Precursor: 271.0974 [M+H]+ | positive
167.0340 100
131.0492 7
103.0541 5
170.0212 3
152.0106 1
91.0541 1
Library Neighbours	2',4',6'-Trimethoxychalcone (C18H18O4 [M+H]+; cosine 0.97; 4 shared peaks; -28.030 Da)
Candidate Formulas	C11H17F3O2S (0.0 ppm), C9H14N6O2S (+0.8 ppm), C17H10N4 (-1.6 ppm), C8H16ClFN4O3 (+2.3 ppm), C16H14O4 (+3.4 ppm); 13 CHNOPSFCl formulas within 5 ppm
Formula	C16H14O4
Fragments	167.0340 C8H7O4+, 131.0492 C9H7O+, 103.0541 C8H7+
Class	Flavonoids / O-methylated flavonoids
Np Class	Shikimates and Phenylpropanoids; Flavonoids
Smiles	COc1cc(O)cc2c1C(=O)CC(c1ccccc1)O2
Name	Alpinetin
Reported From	Boesenbergia rotunda, Alpinia mutica, among others
Instrument	Orbitrap ID-X
Collision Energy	45% (normalized)
